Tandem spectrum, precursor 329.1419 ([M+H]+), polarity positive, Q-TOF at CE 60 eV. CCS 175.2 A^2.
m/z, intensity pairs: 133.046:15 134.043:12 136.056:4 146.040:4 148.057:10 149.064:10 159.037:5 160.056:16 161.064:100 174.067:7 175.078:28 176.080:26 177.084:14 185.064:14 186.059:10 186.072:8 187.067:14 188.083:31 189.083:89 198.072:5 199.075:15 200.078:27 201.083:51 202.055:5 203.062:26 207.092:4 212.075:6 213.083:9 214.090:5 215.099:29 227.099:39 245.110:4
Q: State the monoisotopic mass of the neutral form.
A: 328.1336
Q: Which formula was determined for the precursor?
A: C17H18FN4O2+
Q: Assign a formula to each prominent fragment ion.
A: 201.083 C12H10FN2+; 189.083 C11H10FN2+; 161.064 C10H8FN+
Q: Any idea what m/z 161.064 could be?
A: C10H8FN+
Q: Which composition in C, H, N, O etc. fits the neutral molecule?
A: C17H17FN4O2
Q: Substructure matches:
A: alcohol, aniline nitrogen, benzene ring, pyridine, pyrrolidine, aryl fluoride
Q: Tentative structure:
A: Cc1cc(N2CC(O)CC2c2nnc(C)o2)c2cc(F)ccc2n1
